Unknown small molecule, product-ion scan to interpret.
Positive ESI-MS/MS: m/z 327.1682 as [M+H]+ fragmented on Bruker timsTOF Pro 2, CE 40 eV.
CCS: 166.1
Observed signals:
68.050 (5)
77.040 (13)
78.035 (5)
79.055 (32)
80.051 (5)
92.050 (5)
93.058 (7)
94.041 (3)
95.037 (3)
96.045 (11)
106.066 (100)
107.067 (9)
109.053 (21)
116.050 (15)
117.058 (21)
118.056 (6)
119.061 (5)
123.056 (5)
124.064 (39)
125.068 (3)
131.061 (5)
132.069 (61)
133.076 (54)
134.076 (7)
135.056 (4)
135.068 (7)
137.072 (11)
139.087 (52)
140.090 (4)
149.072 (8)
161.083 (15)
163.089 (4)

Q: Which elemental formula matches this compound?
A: C15H18N8O
Q: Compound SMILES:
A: CN(C)c1ncccc1OC1CCN(c2ccc3nnnn3n2)C1
